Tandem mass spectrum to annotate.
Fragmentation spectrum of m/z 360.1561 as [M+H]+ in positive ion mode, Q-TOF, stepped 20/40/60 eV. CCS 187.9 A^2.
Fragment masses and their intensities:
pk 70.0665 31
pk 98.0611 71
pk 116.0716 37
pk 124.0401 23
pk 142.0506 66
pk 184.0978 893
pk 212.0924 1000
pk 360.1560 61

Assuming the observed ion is [M+H]+, M is 360.1561 - 1.0073 = 359.1488 Da.
68 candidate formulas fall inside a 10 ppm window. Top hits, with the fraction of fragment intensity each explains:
C11H21N9O3S 0.0 ppm, 100%
C15H22FN3O6 -1.2 ppm, 100%
C18H21N3O5 +2.0 ppm, 100%
Equal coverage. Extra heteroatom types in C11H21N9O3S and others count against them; C18H21N3O5 stands (+2.0 ppm, RDBE 10).
Can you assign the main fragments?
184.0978 C9H14NO3+, loss of C9H8N2O2
142.0506 C6H8NO3+, loss of C12H14N2O2
116.0716 C5H10NO2+, loss of C13H12N2O3
98.0611 C5H8NO+, loss of C13H14N2O4
70.0665 C4H8N+, loss of C14H14N2O5; pyrrolinium (proline/pyrrolidine immonium)
Rough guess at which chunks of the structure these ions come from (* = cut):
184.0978 *CCCC(=O)N1CCC(C(=O)O)C1
142.0506 *C(=O)N1CCC(C(=O)O)C1
116.0716 *N1CCC(C(=O)O)C1
70.0665 *C1CCN(*)C1
Answer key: 1-{4-[3-(4-methoxyphenyl)-1,2,4-oxadiazol-5-yl]butanoyl}pyrrolidine-3-carboxylic acid (C18H21N3O5); SMILES COc1ccc(-c2noc(CCCC(=O)N3CCC(C(=O)O)C3)n2)cc1
